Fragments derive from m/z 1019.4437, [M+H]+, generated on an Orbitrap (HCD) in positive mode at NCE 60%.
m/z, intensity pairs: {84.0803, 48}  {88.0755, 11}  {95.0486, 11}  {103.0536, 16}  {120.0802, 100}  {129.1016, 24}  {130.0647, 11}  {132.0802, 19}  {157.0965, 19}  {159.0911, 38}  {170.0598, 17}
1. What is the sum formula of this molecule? C49H66N10O10S2
2. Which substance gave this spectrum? Octreotide
3. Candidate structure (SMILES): CC(O)C(CO)NC(=O)C1CSSCC(NC(=O)C(N)Cc2ccccc2)C(=O)NC(Cc2ccccc2)C(=O)NC(Cc2c[nH]c3ccccc23)C(=O)NC(CCCCN)C(=O)NC(C(C)O)C(=O)N1
